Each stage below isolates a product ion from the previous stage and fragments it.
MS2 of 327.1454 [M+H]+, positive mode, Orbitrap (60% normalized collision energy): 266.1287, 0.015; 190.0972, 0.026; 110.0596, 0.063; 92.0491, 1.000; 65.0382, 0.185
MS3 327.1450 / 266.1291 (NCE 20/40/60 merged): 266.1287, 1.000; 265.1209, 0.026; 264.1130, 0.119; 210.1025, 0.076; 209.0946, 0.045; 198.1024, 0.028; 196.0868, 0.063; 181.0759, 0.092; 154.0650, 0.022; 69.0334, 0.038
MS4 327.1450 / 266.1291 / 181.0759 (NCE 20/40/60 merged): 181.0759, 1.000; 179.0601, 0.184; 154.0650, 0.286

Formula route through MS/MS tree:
C17H19N4O3+, minus CH3NO2 gives C16H16N3O+
formula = C17H18N4O3
smiles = O=C(NCc1ccnc(N2CCCC2=O)c1)OCc1cccnc1
